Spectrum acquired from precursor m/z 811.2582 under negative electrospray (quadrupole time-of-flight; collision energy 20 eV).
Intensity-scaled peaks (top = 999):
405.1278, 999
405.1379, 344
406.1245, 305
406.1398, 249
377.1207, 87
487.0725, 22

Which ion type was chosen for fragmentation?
[2M-H]-
Which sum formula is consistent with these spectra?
C19H18N8OS
